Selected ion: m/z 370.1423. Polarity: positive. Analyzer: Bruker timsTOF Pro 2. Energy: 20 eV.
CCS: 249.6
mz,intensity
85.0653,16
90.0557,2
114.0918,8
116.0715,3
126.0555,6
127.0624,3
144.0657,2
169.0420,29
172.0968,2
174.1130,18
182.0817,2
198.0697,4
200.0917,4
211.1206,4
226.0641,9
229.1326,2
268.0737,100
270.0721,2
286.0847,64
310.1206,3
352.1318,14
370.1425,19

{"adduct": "[M+H]+", "neutral_mass": "369.1343", "precursor_ion": "C18H25ClNO5+", "fragments": "286.0847 C13H17ClNO4+; 268.0737 C13H15ClNO3+; 174.1130 C8H16NO3+; 169.0420 C9H10ClO+; 85.0653 C5H9O+", "formula": "C18H24ClNO5", "rdbe": "7", "groups": "carboxylic acid, amide, benzene ring, aryl chloride", "smiles": "Cc1cc(Cl)ccc1OC(C)C(=O)N(CCC(=O)O)C1CCOCC1", "name": "3-[2-(4-chloro-2-methylphenoxy)-N-(oxan-4-yl)propanamido]propanoic acid"}
